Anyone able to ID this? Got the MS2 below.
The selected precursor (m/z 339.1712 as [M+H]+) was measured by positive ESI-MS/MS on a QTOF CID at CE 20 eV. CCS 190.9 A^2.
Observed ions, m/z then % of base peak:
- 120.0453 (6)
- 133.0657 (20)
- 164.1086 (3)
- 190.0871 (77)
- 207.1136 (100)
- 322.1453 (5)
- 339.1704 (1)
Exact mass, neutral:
338.1630
Composition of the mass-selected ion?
C20H23N2O3+
Assigned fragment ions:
207.1136 C11H15N2O2+; 190.0871 C11H12NO2+; 133.0657 C9H9O+
Neutral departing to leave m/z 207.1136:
C9H8O
Proposed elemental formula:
C20H22N2O3
Can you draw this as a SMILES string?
CC(C)C(=O)Nc1ccc(C(=O)NC2c3ccccc3CC2O)cc1
